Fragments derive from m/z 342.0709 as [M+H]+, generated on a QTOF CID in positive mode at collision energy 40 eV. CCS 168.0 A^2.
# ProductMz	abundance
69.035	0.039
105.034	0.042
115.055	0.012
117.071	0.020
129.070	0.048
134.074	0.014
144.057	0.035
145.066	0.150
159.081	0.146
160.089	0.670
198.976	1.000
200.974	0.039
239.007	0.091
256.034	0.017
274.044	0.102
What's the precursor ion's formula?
C15H21BrNO3+
Best-fit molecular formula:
C15H20BrNO3
Candidate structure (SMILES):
COc1ccc(CC(CO)CNC(=O)C2CC2)cc1Br
